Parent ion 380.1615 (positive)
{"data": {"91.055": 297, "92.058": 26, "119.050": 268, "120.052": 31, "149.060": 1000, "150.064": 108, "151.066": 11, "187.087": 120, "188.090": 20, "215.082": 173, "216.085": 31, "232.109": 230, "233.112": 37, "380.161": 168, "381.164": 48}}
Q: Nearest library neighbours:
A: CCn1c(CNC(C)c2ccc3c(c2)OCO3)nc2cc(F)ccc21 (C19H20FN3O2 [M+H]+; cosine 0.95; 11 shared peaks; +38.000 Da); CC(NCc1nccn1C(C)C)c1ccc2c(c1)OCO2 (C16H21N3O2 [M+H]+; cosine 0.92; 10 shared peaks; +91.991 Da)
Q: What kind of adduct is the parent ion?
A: [M+H]+
Q: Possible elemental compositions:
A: C16H24F3N3O2S (+0.2 ppm), C21H21N3O4 (+2.7 ppm), C13H28ClF2N3O3S (+9.0 ppm), C12H28F2N3O4PS (+9.5 ppm); 90 CHNOPSFCl formulas within 10 ppm
Q: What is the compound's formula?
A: C21H21N3O4
Q: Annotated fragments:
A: 149.060 C9H9O2+, 119.050 C8H7O+, 91.055 C7H7+
Q: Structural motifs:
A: amide; benzene ring; pyrimidine
Q: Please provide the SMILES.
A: CC(NC(=O)CCCc1nc2ccccc2c(=O)[nH]1)c1ccc2c(c1)OCO2
Q: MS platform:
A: Bruker timsTOF Pro 2
Q: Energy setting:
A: stepped 20/40/60 eV
Q: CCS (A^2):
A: 187.0
